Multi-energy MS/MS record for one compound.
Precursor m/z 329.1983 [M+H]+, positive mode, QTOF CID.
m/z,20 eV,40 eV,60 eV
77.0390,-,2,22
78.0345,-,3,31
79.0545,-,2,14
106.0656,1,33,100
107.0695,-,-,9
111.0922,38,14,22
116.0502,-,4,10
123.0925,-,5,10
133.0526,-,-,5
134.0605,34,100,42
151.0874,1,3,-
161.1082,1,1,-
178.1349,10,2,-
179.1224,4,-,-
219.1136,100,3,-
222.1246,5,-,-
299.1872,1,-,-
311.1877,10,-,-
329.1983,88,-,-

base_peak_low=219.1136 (C12H15N2O2+); base_peak_high=106.0656 (C7H8N+)
Key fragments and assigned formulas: 219.1136 C12H15N2O2+, 134.0605 C8H8NO+, 123.0925 C7H11N2+, 111.0922 C6H11N2+, 106.0656 C7H8N+, 78.0345 C5H4N+, 77.0390 C6H5+. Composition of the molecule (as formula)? C18H24N4O2. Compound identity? 3-ethyl-N-[(2R,3S)-2-(1,3,5-trimethyl-1H-pyrazol-4-yl)oxolan-3-yl]pyridine-4-carboxamide. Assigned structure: C1(c2c(C)nn(C)c2C)OCCC1NC(=O)c1ccncc1CC.
